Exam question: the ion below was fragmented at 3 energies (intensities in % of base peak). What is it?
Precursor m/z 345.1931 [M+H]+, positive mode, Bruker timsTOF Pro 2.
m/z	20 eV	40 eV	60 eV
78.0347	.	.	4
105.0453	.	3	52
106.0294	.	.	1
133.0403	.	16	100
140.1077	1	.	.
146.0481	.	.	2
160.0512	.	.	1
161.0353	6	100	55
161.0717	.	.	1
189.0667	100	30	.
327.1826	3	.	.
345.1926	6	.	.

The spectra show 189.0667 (C10H9N2O2+) as the strongest signal at low energy, with 133.0403 (C7H5N2O+) taking its place at high energy.
Question: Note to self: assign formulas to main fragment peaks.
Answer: 189.0667 C10H9N2O2+; 161.0353 C8H5N2O2+; 133.0403 C7H5N2O+; 105.0453 C6H5N2+
Question: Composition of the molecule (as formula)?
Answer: C18H24N4O3
Question: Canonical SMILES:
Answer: CCOc1nc2cc(C(=O)NC3C(=O)NCC3(CC)CC)ccc2[nH]1
